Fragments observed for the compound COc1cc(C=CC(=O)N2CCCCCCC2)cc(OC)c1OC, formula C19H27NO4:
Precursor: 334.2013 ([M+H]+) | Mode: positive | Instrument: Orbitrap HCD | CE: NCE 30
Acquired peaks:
114.128, 9
140.107, 2
190.063, 3
193.086, 3
221.081, 100
334.202, 5
